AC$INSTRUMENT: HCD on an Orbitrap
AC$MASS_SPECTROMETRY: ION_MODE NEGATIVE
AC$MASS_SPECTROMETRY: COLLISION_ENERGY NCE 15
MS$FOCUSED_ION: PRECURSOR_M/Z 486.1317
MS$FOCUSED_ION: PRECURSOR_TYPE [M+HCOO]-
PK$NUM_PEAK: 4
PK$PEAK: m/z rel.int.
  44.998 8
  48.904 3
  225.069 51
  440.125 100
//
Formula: C20H22F3N3O3S
Smiles: O=C(NCCS(=O)(=O)N1CCN(c2ccccc2)CC1)c1ccccc1C(F)(F)F
